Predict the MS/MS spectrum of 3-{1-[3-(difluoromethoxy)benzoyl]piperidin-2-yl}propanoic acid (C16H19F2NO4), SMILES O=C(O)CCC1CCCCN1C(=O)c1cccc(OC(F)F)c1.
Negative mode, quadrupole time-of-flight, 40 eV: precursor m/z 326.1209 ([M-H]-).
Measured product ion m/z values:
m/z & Intensity & assignment \\
93.0338 & 9 & C6H5O- \\
95.0294 & 15 & C6H4F- \\
143.0312 & 29 & C7H5F2O- \\
204.1025 & 10 & C12H14NO2- \\
214.1239 & 16 & C14H16NO- \\
216.1035 & 12 & C13H14NO2- \\
230.1186 & 11 & C14H16NO2- \\
232.1344 & 100 & C14H18NO2- \\
240.1029 & 9 & C15H14NO2- \\
258.1132 & 40 & C15H16NO3- \\
276.1233 & 7 & C15H18NO4- \\
282.1316 & 9 & C15H18F2NO2- \\
Ion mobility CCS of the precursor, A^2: 170.2
